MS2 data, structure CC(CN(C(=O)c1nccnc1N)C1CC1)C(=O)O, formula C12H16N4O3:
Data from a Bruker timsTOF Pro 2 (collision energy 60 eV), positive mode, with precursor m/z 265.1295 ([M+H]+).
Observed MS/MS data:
0-5%: 151.062 [C6H7N4O+] 146.047 144.058 [C8H6N3+] 135.079 132.057 [C7H6N3+] 131.047 120.070 120.059 119.063 107.062 92.049 90.035 79.030 [C4H3N2+]
5-30%: 134.071 117.046 96.056 [C4H6N3+] 67.030
30-100%: 94.041 [C4H4N3+]
CCS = 155.2
